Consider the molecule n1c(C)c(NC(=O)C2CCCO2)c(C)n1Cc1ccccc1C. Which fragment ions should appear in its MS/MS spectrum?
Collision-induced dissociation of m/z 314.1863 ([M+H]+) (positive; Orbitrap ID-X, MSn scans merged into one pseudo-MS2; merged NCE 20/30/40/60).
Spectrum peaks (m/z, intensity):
pic 51.0229 / 6 <C4H3+>
pic 77.0384 / 3 <C6H5+>
pic 79.0540 / 6 <C6H7+>
pic 95.0490 / 6
pic 103.0540 / 4 <C8H7+>
pic 105.0695 / 100 <C8H9+>
pic 314.1865 / 45 <C18H24N3O2+>
